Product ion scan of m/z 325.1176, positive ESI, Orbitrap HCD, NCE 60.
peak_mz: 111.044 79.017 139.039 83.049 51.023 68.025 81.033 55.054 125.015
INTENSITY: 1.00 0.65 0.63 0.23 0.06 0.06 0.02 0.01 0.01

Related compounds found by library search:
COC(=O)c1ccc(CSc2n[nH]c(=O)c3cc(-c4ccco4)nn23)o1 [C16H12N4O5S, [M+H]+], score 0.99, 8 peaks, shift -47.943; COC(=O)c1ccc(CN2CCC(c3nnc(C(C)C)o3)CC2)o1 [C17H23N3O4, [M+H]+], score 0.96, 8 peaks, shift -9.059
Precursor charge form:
[M+H]+
Possible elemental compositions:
C15H20ClF3O2 (-0.2 ppm), C12H17N6O3P (+1.1 ppm), C18H16N2O4 (-2.1 ppm); 31 CHNOPSFCl formulas within 5 ppm
Provide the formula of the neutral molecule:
C18H16N2O4
Fragment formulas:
139.039 C7H7O3+; 111.044 C6H7O2+; 79.017 C5H3O+
Structure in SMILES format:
COC(=O)c1ccc(Cn2cnc(-c3ccc(C)cc3)cc2=O)o1
